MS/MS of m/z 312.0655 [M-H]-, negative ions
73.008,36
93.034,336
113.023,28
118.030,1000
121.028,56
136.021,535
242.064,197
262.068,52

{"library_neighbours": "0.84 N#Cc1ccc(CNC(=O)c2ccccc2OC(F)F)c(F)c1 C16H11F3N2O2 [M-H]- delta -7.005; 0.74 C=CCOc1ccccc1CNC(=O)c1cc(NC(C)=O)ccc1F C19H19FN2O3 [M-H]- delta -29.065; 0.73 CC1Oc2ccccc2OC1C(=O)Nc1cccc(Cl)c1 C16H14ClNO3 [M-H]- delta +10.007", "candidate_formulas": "C15H11F4NO2 (+0.6 ppm), C8H14F2N5O4P (-7.6 ppm), C14H17FNO2PS (+8.3 ppm); 60 CHNOPSFCl formulas within 10 ppm", "formula": "C15H11F4NO2", "smiles": "c1ccc(C(=O)NCc2ccc(F)cc2F)c(OC(F)F)c1", "instrument": "Bruker timsTOF Pro 2", "collision_energy": "40 eV", "ccs": "174.0"}
